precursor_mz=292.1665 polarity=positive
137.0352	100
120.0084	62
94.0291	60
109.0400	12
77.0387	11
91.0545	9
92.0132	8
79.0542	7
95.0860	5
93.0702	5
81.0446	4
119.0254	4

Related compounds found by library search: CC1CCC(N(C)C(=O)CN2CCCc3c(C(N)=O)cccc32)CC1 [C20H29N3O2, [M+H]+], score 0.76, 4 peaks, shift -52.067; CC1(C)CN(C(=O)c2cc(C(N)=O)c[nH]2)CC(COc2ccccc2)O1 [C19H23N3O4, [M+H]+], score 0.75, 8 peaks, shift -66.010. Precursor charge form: [M+H]+. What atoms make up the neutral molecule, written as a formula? C15H21N3O3. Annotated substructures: amide; pyrrolidine. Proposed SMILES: CC1N(C(=O)c2cc(C(N)=O)c[nH]2)CCC12CCOCC2. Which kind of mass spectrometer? Bruker timsTOF Pro 2. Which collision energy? 60 eV. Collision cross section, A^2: 174.1.
